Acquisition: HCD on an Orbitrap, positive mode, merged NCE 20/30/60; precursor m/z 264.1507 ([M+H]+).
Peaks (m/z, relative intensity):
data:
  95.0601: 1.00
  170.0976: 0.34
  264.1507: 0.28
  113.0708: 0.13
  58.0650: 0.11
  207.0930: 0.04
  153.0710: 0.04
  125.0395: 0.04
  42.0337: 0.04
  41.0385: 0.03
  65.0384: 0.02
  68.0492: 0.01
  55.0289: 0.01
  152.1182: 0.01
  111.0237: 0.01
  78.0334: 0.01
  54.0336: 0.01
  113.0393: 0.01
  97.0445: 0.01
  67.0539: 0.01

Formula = C14H18FN3O
Smiles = Cc1cc(CNC(C)COc2ccc(F)cc2)n[nH]1
